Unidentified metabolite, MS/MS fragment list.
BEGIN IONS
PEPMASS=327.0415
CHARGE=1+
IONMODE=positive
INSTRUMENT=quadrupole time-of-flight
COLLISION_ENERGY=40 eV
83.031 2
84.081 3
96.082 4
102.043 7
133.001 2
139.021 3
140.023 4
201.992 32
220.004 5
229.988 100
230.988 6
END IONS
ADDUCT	[M+H-NH3]+
FORMULA	C14H12F3N3O2S
NAME	(2R)-1-[2-(trifluoromethyl)-1,3-benzothiazole-4-carbonyl]pyrrolidine-2-carboxamide
SMILES	O=C(c1cccc2sc(C(F)(F)F)nc12)N1CCCC1C(N)=O
